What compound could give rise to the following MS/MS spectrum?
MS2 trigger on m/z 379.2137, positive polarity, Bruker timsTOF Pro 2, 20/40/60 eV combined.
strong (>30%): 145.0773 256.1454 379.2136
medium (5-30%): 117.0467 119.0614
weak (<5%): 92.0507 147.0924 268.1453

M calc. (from [M+H]+): 379.2137 - 1.0073 = 378.2064 Da
52 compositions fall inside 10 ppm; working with C22H26N4O2 (+2.2 ppm; RDBE 12).
The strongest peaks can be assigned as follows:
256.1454 C15H18N3O+, loss of C7H9NO
145.0773 C9H9N2+, loss of C13H18N2O2
119.0614 C7H7N2+, loss of C15H20N2O2
117.0467 C7H5N2+, loss of C15H22N2O2
92.0507 C6H6N+, loss of C16H21N3O2
Structure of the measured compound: N-(2-methoxyphenyl)-1-({5-methylimidazo[1,2-a]pyridin-2-yl}methyl)piperidine-4-carboxamide, C22H26N4O2, COc1ccccc1NC(=O)C1CCN(Cc2cn3c(C)cccc3n2)CC1.
